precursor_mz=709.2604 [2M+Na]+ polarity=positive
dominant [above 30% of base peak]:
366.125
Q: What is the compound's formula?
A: C18H21N3O2S
Q: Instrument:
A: Bruker timsTOF Pro 2
Q: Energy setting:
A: 40 eV
Q: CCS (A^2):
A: 259.0
